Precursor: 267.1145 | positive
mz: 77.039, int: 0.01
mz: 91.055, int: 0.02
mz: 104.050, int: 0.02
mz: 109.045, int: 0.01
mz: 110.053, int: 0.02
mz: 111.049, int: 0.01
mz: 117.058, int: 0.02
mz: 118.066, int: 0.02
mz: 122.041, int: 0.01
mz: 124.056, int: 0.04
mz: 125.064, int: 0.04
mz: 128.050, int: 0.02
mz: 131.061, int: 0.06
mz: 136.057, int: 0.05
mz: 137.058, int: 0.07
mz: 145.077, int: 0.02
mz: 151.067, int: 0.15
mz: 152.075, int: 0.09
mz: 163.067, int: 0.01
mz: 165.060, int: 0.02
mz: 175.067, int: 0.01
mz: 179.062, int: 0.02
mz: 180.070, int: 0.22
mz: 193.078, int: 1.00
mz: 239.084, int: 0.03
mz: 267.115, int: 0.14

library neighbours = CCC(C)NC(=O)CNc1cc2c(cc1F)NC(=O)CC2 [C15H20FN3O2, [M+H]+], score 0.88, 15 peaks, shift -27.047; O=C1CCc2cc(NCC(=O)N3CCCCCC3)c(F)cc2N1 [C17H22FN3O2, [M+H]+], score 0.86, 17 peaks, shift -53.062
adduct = [M+H]+
candidate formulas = C13H15FN2O3 (+2.1 ppm), C10H16F2N2O4 (-2.2 ppm), C11H15ClN6 (+9.6 ppm); 21 CHNOPSFCl formulas within 10 ppm
formula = C13H15FN2O3
fragments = 193.078 C10H10FN2O+, 180.070 C9H9FN2O+, 151.067 C8H8FN2+
smiles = CCOC(=O)CNc1cc2c(cc1F)NC(=O)CC2
instrument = Bruker timsTOF Pro 2
collision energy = stepped 20/40/60 eV
